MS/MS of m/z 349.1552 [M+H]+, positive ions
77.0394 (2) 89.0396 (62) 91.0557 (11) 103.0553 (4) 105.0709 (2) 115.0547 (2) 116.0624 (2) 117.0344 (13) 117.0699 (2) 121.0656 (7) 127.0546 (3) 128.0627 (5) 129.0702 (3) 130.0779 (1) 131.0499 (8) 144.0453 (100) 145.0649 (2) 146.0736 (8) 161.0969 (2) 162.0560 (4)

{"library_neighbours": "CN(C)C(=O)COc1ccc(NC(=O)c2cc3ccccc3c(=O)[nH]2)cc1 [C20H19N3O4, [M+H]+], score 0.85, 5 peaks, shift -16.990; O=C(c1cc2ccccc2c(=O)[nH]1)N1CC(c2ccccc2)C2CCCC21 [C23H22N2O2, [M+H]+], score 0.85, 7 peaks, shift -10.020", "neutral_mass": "348.1474", "candidate_formulas": "C21H20N2O3 (+1.5 ppm), C20H25ClO3 (-3.7 ppm), C15H25ClN2O5 (+7.8 ppm), C14H25N2O6P (+8.3 ppm); 69 CHNOPSFCl formulas within 10 ppm", "formula": "C21H20N2O3", "precursor_ion": "C21H21N2O3+", "fragments": "146.0736 C10H10O+, 144.0453 C9H6NO+, 117.0344 C8H5O+, 91.0557 C7H7+, 89.0396 C7H5+", "diagnostic_ions": "91.0557 = benzyl/tropylium", "groups": "amide; methoxy; benzene ring; pyridine; pyrrolidine", "smiles": "O=c1[nH]c(C(=O)N2CCCC2c2cccc(OC)c2)cc2ccccc12", "name": "3-[2-(3-methoxyphenyl)pyrrolidine-1-carbonyl]-1,2-dihydroisoquinolin-1-one", "instrument": "Bruker timsTOF Pro 2", "collision_energy": "60 eV", "ccs": "181.2"}
